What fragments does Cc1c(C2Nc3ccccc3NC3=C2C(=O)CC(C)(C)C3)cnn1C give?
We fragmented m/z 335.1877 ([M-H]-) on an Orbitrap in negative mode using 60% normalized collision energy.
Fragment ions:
mz,intensity,formula
95.0607,2,C5H7N2-
107.0608,7,C6H7N2-
130.0528,4,C8H6N2-
131.0606,100,C8H7N2-
171.0918,3,C11H11N2-
221.1073,3,C15H13N2-
239.1179,8,C15H15N2O-
